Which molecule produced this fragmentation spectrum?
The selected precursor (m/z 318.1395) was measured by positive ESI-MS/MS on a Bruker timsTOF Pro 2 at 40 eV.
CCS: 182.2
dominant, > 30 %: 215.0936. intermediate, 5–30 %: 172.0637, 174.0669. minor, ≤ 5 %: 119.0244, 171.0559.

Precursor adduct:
[M+H]+
Molecular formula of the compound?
C15H19N5OS
Functional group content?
urea; thioether; pyridine; pyrazole
Proposed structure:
Cc1cc(C)n(-c2ccc(NC(=O)N3CCSCC3)cn2)n1
